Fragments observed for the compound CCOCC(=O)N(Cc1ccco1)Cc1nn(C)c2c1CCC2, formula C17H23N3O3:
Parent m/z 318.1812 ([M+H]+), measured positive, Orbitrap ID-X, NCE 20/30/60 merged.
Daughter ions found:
42.0337:2,53.0383:14,67.0539:8,81.0332:100,94.0647:5,135.0915:91,203.1180:14,215.1182:19,236.1398:6,318.1819:13
